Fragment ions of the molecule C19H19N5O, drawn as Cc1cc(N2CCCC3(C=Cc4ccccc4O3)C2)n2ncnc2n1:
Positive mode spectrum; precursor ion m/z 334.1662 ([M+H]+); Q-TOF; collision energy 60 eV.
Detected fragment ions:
#,Peak m/z,I(rel),assignment
1,162.0779,100,C7H8N5+
2,109.0522,21,
3,128.0625,21,C10H8+
4,129.0697,16,C10H9+
5,157.0650,13,C11H9O+
6,108.0560,13,
7,127.0546,12,C10H7+
8,133.0513,10,C6H5N4+
9,120.0560,10,
10,131.0494,9,C9H7O+
11,107.0490,7,C7H7O+
12,134.0605,7,
13,79.0292,6,
14,135.0666,6,C6H7N4+
15,172.0762,6,C11H10NO+
16,115.0545,6,C9H7+
CCS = 170.2
